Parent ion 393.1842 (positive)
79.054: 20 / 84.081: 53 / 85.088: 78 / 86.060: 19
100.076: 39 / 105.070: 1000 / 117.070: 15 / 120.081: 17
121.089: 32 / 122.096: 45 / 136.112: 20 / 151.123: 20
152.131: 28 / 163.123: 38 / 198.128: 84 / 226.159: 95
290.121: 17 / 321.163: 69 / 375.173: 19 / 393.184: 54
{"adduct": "[M+H]+", "formula": "C20H28N2O4S", "precursor_ion": "C20H29N2O4S+", "diagnostic_ions": "100.076 = methylene-morpholinium, 84.081 = tetrahydropyridinium (piperidine type)", "smiles": "CC1OC2(CC3CCC(C2)N3S(=O)(=O)CCc2ccccc2)CN(C)C1=O", "instrument": "Orbitrap ID-X", "collision_energy": "NCE 45"}
